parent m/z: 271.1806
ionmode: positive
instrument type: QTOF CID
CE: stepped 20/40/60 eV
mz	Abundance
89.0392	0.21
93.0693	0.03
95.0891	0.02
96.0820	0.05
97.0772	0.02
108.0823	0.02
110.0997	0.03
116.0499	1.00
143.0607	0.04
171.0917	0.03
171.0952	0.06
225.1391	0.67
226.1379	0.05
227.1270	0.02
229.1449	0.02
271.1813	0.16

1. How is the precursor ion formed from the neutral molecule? [M+H-H2O]+
2. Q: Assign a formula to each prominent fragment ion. 226.1379 C16H18O+, 225.1391 C15H17N2+, 116.0499 C8H6N+, 96.0820 C6H10N+, 89.0392 C7H5+
3. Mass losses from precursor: C2H6O (ethanol) to 225.1391
4. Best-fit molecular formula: C17H24N2O2
5. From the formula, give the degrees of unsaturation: 7
6. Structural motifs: alcohol; secondary amine; nitrile; benzene ring
7. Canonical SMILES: C(#N)c1ccc(CNCC2(O)CC(OCC)C2(C)C)cc1
8. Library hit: 4-({[(3-ethoxy-1-hydroxy-2,2-dimethylcyclobutyl)methyl]amino}methyl)benzonitrile
